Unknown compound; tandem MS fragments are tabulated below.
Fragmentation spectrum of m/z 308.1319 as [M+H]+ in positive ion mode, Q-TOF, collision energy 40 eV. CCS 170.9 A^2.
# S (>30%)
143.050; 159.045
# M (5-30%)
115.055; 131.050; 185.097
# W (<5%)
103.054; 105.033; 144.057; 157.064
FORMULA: C16H21NO3S
SMILES: C(C)COc1ccc(S(=O)(=O)NC(C)C)c2ccccc12
